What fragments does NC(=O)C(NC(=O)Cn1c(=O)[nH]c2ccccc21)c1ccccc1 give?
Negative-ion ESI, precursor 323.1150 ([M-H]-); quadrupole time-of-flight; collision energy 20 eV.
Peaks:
strong (>30%): 280.1089 323.1146
medium (5-30%): 173.0355 133.0406 147.0564
weak (<5%): 145.0410
Collision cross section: 175.7
